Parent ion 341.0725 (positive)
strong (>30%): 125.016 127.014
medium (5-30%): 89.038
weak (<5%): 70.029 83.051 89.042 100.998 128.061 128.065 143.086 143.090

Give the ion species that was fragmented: [M+H]+. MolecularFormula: C15H17ClN2O3S. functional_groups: sulfonamide, benzene ring, aryl chloride. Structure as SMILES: O=S(=O)(Cc1ccon1)NC(c1ccc(Cl)cc1)C1CCC1. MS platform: Bruker timsTOF Pro 2. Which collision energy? 60 eV. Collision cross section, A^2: 172.3.
